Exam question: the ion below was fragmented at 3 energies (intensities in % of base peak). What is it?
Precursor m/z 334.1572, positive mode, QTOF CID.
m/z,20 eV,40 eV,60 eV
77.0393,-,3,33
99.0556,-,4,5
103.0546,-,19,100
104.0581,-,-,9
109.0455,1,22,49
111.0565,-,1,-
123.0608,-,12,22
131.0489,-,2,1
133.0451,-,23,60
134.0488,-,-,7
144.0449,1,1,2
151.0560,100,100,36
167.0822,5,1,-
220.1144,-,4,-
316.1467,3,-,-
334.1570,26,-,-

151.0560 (C9H8FO+) rules the low-energy spectrum, and 103.0546 (C8H7+) rules the high-energy one.
{"adduct": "[M+H]+", "fragments": "151.0560 C9H8FO+; 133.0451 C9H6F+; 123.0608 C8H8F+; 109.0455 C7H6F+; 103.0546 C8H7+", "formula": "C17H20FN3O3", "smiles": "CCc1ccc(F)cc1C(=O)NC1COCC1Oc1cnn(C)c1"}
